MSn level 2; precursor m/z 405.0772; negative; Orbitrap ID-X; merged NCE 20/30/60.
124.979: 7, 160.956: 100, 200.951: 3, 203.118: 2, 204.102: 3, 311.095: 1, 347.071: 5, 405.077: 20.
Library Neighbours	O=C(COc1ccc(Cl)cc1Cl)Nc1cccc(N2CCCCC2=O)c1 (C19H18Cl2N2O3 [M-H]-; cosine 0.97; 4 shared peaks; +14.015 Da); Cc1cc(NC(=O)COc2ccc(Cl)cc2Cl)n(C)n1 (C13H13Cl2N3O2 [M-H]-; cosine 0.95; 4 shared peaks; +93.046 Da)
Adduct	[M-H]-
Formula	C20H20Cl2N2O3
Fragments	347.071 C18H17Cl2N2O-; 200.951 C8H3Cl2O2-; 160.956 C6H3Cl2O-; 124.979 C6H2ClO-
Groups	amide, benzene ring, piperidine, aryl chloride
Smiles	O=C(COc1ccc(Cl)cc1Cl)Nc1ccc(C(=O)N2CCCCC2)cc1
